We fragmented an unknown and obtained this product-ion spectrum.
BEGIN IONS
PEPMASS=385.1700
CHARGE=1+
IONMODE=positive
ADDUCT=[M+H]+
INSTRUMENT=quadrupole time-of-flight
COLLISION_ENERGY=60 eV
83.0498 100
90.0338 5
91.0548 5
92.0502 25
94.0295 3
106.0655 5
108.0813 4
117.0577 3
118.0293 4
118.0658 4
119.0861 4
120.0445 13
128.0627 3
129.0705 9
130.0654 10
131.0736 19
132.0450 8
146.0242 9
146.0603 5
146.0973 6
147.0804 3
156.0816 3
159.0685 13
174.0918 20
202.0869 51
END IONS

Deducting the [M+H]+ adduct from the precursor gives 385.1700 - 1.0073 = 384.1627 Da.
Elemental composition C20H24N4O2S (+1.9 ppm, RDBE 11), picked from 99 formulas within 10 ppm.
Top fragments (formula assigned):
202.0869 C12H12NO2+, loss of C8H13N3S
174.0918 C11H12NO+, loss of C9H13N3OS
131.0736 C9H9N+, loss of C11H16N3O2S
130.0654 C9H8N+, loss of C11H17N3O2S
120.0445 C7H6NO+, loss of C13H19N3OS
92.0502 C6H6N+, loss of C14H19N3O2S
83.0498 C5H7O+, loss of C15H18N4OS
Here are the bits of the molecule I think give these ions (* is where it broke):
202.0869 *C(=O)c1cccc(NC(=O)C2CC2C)c1
174.0918 *c1cccc(NC(=O)C2CC2C)c1
92.0502 *Nc1cccc(*)c1
83.0498 *C(=O)C1CC1C
Confirmed: CC1CC1C(=O)Nc1cccc(C(=O)Nc2ncc(C3CCNCC3)s2)c1 (C20H24N4O2S).
